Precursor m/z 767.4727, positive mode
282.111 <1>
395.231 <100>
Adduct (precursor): [2M+Na]+. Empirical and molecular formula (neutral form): C22H32N2O3. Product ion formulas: 395.231 C22H32N2NaO3+. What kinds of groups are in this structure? amide, benzene ring. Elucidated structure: CC(C)C1CCOC1C(=O)Nc1ccccc1C(=O)N(C)C1CCCCC1. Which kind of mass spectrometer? Bruker timsTOF Pro 2. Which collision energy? 60 eV. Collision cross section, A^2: 276.4.
